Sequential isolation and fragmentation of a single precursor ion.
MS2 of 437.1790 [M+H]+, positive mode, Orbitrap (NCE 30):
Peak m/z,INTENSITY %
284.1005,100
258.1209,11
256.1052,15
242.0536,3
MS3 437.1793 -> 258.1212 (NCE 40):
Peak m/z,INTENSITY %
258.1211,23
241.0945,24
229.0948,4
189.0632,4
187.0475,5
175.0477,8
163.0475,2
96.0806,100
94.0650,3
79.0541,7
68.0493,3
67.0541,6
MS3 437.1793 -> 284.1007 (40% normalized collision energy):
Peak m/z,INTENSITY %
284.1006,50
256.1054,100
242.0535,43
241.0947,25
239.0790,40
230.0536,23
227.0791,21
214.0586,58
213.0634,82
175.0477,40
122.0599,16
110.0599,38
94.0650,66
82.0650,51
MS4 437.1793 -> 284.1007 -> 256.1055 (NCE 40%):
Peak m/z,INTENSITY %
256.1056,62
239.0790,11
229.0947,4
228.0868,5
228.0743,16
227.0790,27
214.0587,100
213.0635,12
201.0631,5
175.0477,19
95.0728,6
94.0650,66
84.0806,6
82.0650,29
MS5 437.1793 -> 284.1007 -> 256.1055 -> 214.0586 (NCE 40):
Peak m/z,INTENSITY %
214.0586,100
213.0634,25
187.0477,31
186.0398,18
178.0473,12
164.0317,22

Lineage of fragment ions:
C21H24F3N4O3+ -(C9H9NO3)-> C12H15F3N3+
C21H24F3N4O3+ -(C8H11NO2)-> C13H13F3N3O+ -(CO)-> C12H13F3N3+ -(C3H6)-> C9H7F3N3+
FORMULA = C21H23F3N4O3
SMILES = COc1cccc(NC(=O)N2CCC3CN(c4ccc(C(F)(F)F)cn4)CC32)c1OC
